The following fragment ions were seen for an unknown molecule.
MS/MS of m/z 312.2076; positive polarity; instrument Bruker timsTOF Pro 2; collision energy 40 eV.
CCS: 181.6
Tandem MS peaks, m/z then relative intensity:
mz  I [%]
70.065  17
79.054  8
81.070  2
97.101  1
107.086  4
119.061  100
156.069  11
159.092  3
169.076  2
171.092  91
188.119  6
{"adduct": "[M+H]+", "formula": "C19H25N3O", "smiles": "O=C(CCC1CCCC1)N1CCCC1c1nc2ccccc2[nH]1"}
